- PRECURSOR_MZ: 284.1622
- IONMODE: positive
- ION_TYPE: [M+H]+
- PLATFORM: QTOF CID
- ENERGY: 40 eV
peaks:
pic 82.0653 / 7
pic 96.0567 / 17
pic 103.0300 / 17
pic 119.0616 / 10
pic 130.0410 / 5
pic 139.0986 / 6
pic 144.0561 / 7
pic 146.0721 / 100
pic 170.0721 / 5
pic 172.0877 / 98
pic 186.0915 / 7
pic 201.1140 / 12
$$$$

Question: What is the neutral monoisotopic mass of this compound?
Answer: 283.1545
Question: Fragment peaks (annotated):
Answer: 172.0877 C10H10N3+; 146.0721 C8H8N3+; 103.0300 C6H3N2+
Question: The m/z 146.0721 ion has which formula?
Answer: C8H8N3+
Question: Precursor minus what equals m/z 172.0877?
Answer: C4H8N4
Question: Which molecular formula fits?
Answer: C14H17N7
Question: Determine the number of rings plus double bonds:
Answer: 10
Question: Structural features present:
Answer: tertiary amine; aniline nitrogen; nitrile; pyridine; piperazine
Question: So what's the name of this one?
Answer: 6-{4-[(5-methyl-1H-1,2,4-triazol-3-yl)methyl]piperazin-1-yl}pyridine-3-carbonitrile
Question: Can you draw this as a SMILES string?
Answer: C(c1n[nH]c(C)n1)N1CCN(c2ccc(C#N)cn2)CC1
